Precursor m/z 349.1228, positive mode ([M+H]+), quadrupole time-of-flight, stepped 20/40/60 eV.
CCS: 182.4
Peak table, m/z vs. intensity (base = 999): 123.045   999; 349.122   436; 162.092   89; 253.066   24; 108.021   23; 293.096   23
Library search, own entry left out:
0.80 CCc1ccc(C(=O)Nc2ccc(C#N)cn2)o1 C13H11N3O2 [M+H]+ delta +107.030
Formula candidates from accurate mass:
C17H20N2O4S (+3.3 ppm), C20H16F4O (+5.2 ppm), C14H18F2N2O6 (+6.4 ppm); 93 CHNOPSFCl formulas within 10 ppm
Molecular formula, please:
C17H20N2O4S
What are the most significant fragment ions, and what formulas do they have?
162.092 C10H12NO+; 123.045 C7H7O2+
Unsaturation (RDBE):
9
Structure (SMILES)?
CCOC(=O)c1sc(N(C(=O)c2ccc(CC)o2)C2CC2)nc1C
